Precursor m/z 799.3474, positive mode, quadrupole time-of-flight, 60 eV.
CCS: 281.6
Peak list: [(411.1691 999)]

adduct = [2M+Na]+
neutral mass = 388.1787
formula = C24H24N2O3
